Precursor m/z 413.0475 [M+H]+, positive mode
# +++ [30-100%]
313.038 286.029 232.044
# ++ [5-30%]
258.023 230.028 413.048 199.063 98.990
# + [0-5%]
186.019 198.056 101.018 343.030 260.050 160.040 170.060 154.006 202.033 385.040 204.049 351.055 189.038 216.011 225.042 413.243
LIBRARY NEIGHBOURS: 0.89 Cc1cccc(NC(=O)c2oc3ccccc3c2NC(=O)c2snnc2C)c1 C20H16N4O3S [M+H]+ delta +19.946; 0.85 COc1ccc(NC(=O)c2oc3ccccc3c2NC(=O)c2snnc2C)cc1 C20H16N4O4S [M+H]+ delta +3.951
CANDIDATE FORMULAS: C10H6F6N10S (+0.1 ppm), C19H13ClN4O3S (+1.3 ppm), C9H17Cl2F2N6O4P (+2.0 ppm), C26H14Cl2O (-4.7 ppm), C15H9ClN10OS (+7.8 ppm); 283 CHNOPSFCl formulas within 10 ppm
FORMULA: C19H13ClN4O3S
PRECURSOR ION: C19H14ClN4O3S+
FRAGMENTS: 313.038 C16H10ClN2O3+; 286.029 C13H8N3O3S+; 186.019 C10H4NO3+
RDBE: 15
SMILES: Cc1nnsc1C(=O)Nc1c(C(=O)Nc2cccc(Cl)c2)oc2ccccc12
INSTRUMENT: Bruker timsTOF Pro 2
COLLISION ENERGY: 20 eV
CCS: 202.3
